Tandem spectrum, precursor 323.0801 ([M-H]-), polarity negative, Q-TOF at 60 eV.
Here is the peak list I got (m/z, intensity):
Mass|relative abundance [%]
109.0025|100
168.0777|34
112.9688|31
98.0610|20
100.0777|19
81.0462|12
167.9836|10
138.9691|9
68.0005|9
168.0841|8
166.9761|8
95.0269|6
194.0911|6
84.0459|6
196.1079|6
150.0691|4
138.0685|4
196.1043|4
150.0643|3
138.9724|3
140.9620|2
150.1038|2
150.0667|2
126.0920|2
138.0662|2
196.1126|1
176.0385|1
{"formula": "C11H15F3N4O2S", "smiles": "O=C(Nc1nnc(C(F)(F)F)s1)N(CCCCO)C1CC1"}
